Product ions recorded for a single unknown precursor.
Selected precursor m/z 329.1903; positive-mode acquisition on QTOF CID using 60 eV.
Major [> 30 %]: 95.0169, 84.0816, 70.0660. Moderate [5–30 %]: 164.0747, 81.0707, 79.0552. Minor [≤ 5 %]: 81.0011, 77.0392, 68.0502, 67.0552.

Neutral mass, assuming [M+H]+: 329.1903 - 1.0073 = 328.1830 Da.
Taking C16H28N2O3S from the 33 candidates at 10 ppm (+2.9 ppm error, RDBE 4).
Main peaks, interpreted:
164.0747 C6H14NO2S+, loss of C10H15NO
95.0169 C2H7O2S+, loss of C14H22N2O
84.0816 C5H10N+, loss of C11H19NO3S
81.0707 C6H9+, loss of C10H20N2O3S
79.0552 C6H7+, loss of C10H22N2O3S
70.0660 C4H8N+, loss of C12H21NO3S; pyrrolinium (proline/pyrrolidine immonium)
67.0552 C5H7+, loss of C11H22N2O3S
Parts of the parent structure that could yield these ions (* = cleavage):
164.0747 *N1CCCC1CS(C)(=O)=O
95.0169 *CS(C)(=O)=O
84.0816 *CC1CCCN1*
70.0660 *C1CCCN1*
Record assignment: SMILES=CS(=O)(=O)CC1CCCN1C(=O)NC1CCCC(C2CC2)C1; formula=C16H28N2O3S
Closely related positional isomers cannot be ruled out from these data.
